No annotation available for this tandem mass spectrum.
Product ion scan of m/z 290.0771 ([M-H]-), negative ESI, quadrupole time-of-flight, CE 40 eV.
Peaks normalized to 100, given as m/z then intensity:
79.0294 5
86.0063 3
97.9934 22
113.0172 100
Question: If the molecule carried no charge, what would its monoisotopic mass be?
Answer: 291.0842
Question: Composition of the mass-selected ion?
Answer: C14H13FN3OS-
Question: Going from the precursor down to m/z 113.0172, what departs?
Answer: C10H8FNO
Question: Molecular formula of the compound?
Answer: C14H14FN3OS
Question: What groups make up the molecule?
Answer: urea, benzene ring, thiazole, aryl fluoride
Question: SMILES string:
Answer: Cc1cnc(NC(=O)NC2CCc3cc(F)ccc32)s1
